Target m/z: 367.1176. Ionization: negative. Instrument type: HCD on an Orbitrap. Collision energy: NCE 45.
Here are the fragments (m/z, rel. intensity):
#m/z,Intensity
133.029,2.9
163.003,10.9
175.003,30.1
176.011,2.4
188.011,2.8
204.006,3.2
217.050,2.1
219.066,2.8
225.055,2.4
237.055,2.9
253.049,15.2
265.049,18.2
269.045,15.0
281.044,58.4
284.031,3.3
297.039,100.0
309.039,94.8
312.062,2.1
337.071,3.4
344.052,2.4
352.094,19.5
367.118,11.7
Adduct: [M-H]-
Formula: C21H20O6
Fragments: 352.094 C20H16O6-, 297.039 C16H9O6-, 281.044 C16H9O5-, 269.045 C15H9O5-, 265.049 C16H9O4-, 253.049 C15H9O4-, 175.003 C9H3O4-, 163.003 C8H3O4-
Class: Flavones
Np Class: Shikimates and Phenylpropanoids > Flavonoids
Smiles: COc1ccc(-c2oc3c(CC=C(C)C)c(O)cc(O)c3c(=O)c2O)cc1
Name: Icaritin
Reported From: Epimedium wushanense, Epimedium diphyllum and 1 more
